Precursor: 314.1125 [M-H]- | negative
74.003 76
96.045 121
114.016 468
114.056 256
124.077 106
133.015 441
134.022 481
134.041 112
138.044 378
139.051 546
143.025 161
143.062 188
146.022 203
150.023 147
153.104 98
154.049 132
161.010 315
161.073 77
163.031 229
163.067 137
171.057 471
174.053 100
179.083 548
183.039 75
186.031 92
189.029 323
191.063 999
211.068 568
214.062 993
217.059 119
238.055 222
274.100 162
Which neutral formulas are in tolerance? C14H16F3N3O2 (+1.0 ppm), C11H23ClFN3O2S (+4.5 ppm), C20H14FN3 (+8.3 ppm); 44 CHNOPSFCl formulas within 10 ppm. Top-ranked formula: C14H16F3N3O2. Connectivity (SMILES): C1CC1NC(=O)CN(C(=O)c1c[nH]c(C(F)(F)F)c1)C1CC1. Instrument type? Bruker timsTOF Pro 2. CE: 40 eV. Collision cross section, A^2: 170.0.
